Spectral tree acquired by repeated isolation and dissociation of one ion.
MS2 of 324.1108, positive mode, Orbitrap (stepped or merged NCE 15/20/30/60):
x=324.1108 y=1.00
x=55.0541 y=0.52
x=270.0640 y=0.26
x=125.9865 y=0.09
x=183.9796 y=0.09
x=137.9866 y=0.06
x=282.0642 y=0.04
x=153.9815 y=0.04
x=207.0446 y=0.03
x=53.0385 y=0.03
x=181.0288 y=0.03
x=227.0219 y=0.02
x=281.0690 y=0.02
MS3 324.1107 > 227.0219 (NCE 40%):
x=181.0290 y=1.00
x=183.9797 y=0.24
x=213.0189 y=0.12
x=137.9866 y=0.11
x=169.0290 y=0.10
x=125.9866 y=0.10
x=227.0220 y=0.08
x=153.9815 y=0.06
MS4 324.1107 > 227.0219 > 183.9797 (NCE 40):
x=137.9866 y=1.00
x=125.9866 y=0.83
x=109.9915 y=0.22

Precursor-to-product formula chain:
C15H19ClN3O3+ -(C6H11N)-> C9H8ClN2O3+ -(C2H5N)-> C7H3ClNO3+
{"adduct": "[M+H]+", "formula": "C15H18ClN3O3", "smiles": "N1(CC2CC2)CCN(C(=O)c2ccc([N+](=O)[O-])cc2Cl)CC1"}
